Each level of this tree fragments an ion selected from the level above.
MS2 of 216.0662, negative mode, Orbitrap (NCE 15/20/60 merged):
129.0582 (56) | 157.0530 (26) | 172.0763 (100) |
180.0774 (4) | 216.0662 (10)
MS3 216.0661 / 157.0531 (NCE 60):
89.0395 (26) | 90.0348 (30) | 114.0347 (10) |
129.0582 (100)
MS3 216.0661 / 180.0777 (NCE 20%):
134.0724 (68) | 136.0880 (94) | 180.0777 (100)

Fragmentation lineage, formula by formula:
C12H10NO3-, minus C2H3O2 gives C10H7NO-
1. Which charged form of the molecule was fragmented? [M-H]-
2. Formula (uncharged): C12H11NO3
3. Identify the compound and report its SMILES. c1[nH]cc(C(=O)O)c1-c1cccc(OC)c1
